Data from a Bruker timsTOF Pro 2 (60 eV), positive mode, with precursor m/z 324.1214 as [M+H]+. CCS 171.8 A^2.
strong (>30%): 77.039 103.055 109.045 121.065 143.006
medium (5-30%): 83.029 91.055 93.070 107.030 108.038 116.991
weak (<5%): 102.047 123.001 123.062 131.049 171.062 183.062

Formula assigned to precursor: C17H17F3NO2+. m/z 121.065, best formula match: C8H9O+. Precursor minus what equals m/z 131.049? C8H10F3NO. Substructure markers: 109.045 = fluorobenzyl; 91.055 = benzyl/tropylium; 77.039 = phenyl. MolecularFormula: C17H16F3NO2. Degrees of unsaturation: 9. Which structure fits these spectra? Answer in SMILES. CC(NC(=O)Cc1cccc(F)c1)c1cccc(OC(F)F)c1.
